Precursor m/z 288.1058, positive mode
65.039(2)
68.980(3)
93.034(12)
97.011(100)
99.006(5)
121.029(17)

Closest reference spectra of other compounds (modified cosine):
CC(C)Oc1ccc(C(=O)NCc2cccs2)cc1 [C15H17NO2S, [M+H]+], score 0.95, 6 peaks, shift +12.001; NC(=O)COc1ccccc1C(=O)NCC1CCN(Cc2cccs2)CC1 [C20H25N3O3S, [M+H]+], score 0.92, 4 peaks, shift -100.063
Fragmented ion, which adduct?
[M+H]+
Assigned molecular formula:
C16H17NO2S
Product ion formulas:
121.029 C7H5O2+; 97.011 C5H5S+; 93.034 C6H5O+
Structure, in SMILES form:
O=C(NCc1cccs1)c1ccc(OCC2CC2)cc1
MS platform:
Bruker timsTOF Pro 2
Which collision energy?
60 eV
CCS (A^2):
173.7
